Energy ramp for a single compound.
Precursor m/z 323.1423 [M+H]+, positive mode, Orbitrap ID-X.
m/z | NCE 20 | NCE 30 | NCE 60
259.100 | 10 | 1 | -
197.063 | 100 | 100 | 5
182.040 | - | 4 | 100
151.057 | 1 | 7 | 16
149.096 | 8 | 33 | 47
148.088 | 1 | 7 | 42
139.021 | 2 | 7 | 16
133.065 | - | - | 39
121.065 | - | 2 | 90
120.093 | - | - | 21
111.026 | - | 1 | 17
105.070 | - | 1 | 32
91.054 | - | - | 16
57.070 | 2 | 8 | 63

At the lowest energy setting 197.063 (C10H13O2S+) is the base peak; at the highest, 182.040 (C9H10O2S+) is.
{"fragments": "197.063 C10H13O2S+; 182.040 C9H10O2S+; 151.057 C9H11S+; 149.096 C10H13O+; 148.088 C10H12O+; 139.021 C7H7OS+; 121.065 C8H9O+; 120.093 C9H12+", "formula": "C16H22N2O3S", "smiles": "CCOc1ccc(C(C)(C)C)cc1S(=O)(=O)n1ccc(C)n1", "name": "1-(5-tert-butyl-2-ethoxyphenyl)sulfonyl-3-methylpyrazole"}
